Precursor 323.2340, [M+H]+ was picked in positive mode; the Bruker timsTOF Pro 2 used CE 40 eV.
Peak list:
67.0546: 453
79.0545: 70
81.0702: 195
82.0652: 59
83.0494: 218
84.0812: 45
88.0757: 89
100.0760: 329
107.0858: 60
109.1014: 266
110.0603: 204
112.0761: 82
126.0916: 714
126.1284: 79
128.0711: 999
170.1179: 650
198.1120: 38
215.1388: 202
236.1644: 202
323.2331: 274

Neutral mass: 322.2256. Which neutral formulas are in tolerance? C15H31FN2O4 (-0.2 ppm), C11H30N8OS (+1.2 ppm), C18H30N2O3 (+3.4 ppm); 15 CHNOPSFCl formulas within 10 ppm. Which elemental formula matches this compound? C18H30N2O3. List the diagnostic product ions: 100.0760 = methylene-morpholinium. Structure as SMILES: N(CC1(CC2CC2)CC1)C(=O)C1CCC(CN2CCOCC2)O1.
